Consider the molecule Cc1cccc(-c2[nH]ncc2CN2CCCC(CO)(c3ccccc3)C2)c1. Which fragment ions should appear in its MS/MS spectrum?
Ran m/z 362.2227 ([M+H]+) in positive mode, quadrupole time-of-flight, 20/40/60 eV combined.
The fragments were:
91.055:19[C7H7+] 130.066:9[C9H8N+] 144.081:23[C10H10N+] 154.066:11[C11H8N+] 171.092:100[C11H11N2+] 174.128:17[C12H16N+] 192.139:65[C12H18NO+] 362.223:32[C23H28N3O+]
CCS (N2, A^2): 185.8
